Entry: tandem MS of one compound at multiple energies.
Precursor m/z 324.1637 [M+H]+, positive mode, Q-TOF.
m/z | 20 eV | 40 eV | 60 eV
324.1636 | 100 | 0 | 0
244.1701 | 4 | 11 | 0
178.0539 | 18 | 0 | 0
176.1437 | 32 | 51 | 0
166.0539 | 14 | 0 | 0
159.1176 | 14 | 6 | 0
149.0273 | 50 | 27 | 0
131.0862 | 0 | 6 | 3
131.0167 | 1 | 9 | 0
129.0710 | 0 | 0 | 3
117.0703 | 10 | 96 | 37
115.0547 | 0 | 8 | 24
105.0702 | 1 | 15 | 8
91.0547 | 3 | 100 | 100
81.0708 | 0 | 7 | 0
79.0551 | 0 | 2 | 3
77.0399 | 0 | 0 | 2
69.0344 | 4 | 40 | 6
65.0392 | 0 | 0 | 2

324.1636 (C17H26NO3S+) rules the low-energy spectrum, and 91.0547 (C7H7+) rules the high-energy one.
Give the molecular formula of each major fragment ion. 244.1701 C16H22NO+; 178.0539 C6H12NO3S+; 176.1437 C12H18N+; 166.0539 C5H12NO3S+; 159.1176 C12H15+; 149.0273 C5H9O3S+; 117.0703 C9H9+; 115.0547 C9H7+. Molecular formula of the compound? C17H25NO3S. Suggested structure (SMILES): CC(CS(C)(=O)=O)C(=O)N1CCC(Cc2ccccc2)C1C.
